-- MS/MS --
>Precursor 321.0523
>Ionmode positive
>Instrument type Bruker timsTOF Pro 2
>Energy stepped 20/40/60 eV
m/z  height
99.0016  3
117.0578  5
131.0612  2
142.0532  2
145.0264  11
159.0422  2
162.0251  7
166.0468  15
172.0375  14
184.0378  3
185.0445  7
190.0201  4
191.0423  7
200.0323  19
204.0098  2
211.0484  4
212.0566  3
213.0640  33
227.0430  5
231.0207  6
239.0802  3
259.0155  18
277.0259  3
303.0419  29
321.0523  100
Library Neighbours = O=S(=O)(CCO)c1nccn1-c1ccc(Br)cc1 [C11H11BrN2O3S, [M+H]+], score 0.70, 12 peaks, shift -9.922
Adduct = [M+H]+
Formula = C12H11F3N2O3S
Fragments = 303.0419 C12H10F3N2O2S+; 259.0155 C10H6F3N2OS+; 213.0640 C10H8F3N2+; 211.0484 C10H6F3N2+; 145.0264 C7H4F3+
Rdbe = 7
Groups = sulfone; alcohol; benzene ring; imidazole; trifluoromethyl
Smiles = O=S(=O)(CCO)c1nccn1-c1ccc(C(F)(F)F)cc1
